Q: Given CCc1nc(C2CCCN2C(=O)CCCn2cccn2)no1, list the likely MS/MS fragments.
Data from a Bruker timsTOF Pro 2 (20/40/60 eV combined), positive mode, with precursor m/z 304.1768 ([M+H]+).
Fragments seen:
HIGH: [137.0711 [C7H9N2O+] 236.1396 [C12H18N3O2+]]
MID: [69.0339 [C4H5O+] 70.0654 [C4H8N+] 109.0765 [C6H9N2+] 138.0917 [C8H12NO+] 304.1774 [C15H22N5O2+]]
LOW: [95.0608 [C5H7N2+] 190.0968 [C10H12N3O+]]
